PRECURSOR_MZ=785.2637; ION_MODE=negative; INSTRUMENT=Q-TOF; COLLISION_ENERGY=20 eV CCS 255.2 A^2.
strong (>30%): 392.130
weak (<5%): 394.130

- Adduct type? [2M-H]-
- What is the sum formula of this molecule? C18H23N3O5S
